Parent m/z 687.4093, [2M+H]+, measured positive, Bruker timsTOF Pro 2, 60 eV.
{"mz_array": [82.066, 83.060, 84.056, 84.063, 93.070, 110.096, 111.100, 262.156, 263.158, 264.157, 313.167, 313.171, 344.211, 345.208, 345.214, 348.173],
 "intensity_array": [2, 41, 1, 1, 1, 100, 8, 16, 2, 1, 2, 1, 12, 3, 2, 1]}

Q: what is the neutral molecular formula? C18H25N5O2. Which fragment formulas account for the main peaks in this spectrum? 262.156 C14H20N3O2+; 110.096 C7H12N+; 83.060 C4H7N2+. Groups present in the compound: amide; tertiary amine; piperidine; imidazole. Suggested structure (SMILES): CN1CCCC(CNC(=O)c2cc(C3CC3)no2)C1c1cncn1C.
